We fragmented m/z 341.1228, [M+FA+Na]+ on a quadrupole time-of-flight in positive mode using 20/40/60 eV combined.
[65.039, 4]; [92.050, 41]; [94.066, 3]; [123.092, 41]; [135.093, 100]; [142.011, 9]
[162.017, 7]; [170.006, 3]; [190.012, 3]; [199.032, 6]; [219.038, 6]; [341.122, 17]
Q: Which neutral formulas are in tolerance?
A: C14H16N4O2 (+2.8 ppm), C12H21N2O3P (-3.2 ppm), C6H21ClN8S (-6.4 ppm), C11H22F2O3S (+8.6 ppm); 19 CHNOPSFCl formulas within 10 ppm
Q: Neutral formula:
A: C14H16N4O2
Q: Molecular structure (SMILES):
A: c1cc(C2CCCN(C(=O)c3ccc[nH]c3=O)C2)[nH]n1
